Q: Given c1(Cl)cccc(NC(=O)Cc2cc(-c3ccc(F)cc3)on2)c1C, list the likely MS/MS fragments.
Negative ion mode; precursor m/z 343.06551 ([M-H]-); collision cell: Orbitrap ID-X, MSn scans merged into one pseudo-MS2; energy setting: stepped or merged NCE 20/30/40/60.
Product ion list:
<peak_mz>65.99843 95.03018 101.03960 119.03008 120.02547 121.04570 146.04094 148.03278 148.05669 149.04057 162.03588 175.04362 176.05128 177.02289 343.06443</peak_mz>
<I>8 7 12 2 4 14 5 2 18 3 9 25 100 3 37</I>
<annotation>"C3NO-" "C6H4F-" "" "" "" "" "C9H5FN-" "" "C9H7FN-" "" "C9H5FNO-" "" "C10H7FNO-" "" "C18H13ClFN2O2-"</annotation>
